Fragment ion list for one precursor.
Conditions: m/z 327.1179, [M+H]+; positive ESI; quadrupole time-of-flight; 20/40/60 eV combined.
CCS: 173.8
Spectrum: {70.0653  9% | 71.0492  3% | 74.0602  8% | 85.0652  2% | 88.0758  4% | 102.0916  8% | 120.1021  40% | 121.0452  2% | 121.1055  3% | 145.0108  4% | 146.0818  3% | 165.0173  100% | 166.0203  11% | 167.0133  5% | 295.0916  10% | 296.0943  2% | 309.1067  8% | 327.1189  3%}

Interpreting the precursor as [M+H]+ gives M = 327.1179 - 1.0073, i.e. 326.1106 Da.
At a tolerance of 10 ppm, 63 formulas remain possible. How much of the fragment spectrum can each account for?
C15H19FN2O3S +1.8 ppm, 95%
C10H14N8O5 +5.9 ppm, 85%
C7H15F5N6O3 -6.0 ppm, 83%
C15H14N6O3 -6.5 ppm, 83%
With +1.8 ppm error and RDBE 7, C15H19FN2O3S fits the fragments better than the alternatives.
What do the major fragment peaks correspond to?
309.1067 C15H18FN2O2S+, loss of water (H2O)
295.0916 C14H16FN2O2S+, loss of methanol (CH4O)
165.0173 C9H6FS+, loss of C6H14N2O3
120.1021 C5H14NO2+, loss of C10H6FNOS
102.0916 C5H12NO+, loss of C10H8FNO2S
74.0602 C3H8NO+, loss of C12H12FNO2S
70.0653 C4H8N+, loss of C11H12FNO3S
Substructures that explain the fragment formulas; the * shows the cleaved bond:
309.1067 *CC(CCOC)NC(=O)NCc1cc2cc(F)ccc2s1
165.0173 *Cc1cc2cc(F)ccc2s1
120.1021 *NC(CO)CCOC
102.0916 *CC(CCOC)N*
Structure: COCCC(CO)NC(=O)NCc1cc2cc(F)ccc2s1 (C15H19FN2O3S).
